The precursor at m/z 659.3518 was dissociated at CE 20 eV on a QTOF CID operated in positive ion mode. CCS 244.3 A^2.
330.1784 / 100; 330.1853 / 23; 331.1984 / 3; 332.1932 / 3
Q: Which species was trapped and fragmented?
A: [2M+H]+
Q: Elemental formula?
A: C16H22F3N3O
